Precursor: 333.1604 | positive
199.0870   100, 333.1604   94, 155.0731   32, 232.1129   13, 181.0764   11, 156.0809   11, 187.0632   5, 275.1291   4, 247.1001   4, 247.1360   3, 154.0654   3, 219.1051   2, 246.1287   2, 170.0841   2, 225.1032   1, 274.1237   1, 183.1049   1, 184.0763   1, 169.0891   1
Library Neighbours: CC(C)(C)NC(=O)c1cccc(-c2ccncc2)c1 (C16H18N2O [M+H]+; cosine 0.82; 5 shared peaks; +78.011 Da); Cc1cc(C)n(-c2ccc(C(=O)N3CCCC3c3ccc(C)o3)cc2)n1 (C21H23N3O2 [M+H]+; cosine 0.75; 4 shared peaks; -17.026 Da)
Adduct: [M+H]+
Neutral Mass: 332.1525
Formula: C21H20N2O2
Fragments: 199.0870 C12H11N2O+; 181.0764 C12H9N2+; 156.0809 C11H10N+; 155.0731 C11H9N+
Smiles: c1(-c2ccc(C(=O)NC(C)c3cccc(OC)c3)cc2)ccncc1
Name: ROCK inhibitor-2
Instrument: Orbitrap ID-X
Collision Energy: NCE 20/60 merged
